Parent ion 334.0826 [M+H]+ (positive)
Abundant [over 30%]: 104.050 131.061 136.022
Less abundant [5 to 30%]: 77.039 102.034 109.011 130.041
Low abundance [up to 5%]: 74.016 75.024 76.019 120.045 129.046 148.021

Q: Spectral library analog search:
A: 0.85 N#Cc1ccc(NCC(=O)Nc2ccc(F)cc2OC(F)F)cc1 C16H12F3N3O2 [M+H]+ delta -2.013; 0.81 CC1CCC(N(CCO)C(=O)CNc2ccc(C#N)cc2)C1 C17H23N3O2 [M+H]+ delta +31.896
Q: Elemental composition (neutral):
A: C16H13F2N3OS
Q: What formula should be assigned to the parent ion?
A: C16H14F2N3OS+
Q: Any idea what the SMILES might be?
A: N#Cc1cccc(NCC(=O)Nc2ccccc2SC(F)F)c1
Q: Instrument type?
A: Bruker timsTOF Pro 2
Q: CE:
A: 60 eV
Q: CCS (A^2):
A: 180.3
